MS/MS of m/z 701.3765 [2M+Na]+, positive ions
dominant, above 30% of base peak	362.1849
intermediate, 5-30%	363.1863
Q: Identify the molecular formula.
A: C20H25N3O2
Q: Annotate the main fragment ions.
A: 362.1849 C20H25N3NaO2+
Q: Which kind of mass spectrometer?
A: Bruker timsTOF Pro 2
Q: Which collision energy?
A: stepped 20/40/60 eV
Q: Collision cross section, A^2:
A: 269.8
